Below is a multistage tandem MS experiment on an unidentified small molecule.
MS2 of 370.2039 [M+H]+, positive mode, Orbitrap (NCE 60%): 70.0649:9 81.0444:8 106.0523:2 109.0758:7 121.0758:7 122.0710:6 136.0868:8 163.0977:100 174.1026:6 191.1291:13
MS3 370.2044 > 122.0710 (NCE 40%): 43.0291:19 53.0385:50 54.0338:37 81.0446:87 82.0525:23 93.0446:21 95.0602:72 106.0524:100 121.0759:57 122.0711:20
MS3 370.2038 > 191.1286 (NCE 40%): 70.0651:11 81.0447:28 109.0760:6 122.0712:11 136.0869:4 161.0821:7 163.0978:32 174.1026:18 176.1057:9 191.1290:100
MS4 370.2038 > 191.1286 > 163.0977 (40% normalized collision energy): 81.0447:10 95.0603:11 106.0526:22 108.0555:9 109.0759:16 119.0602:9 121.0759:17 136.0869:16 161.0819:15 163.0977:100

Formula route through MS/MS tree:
C20H25FN5O+ -(C14H17FN2O)-> C6H8N3+
C20H25FN5O+ -(C10H10FNO)-> C10H15N4+ -(C2H4)-> C8H11N4+
Q: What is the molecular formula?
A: C20H24FN5O
Q: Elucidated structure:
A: Cc1nc(C(=O)N2CCCc3cc(F)ccc32)nc(N2CCC(N)C2)c1C
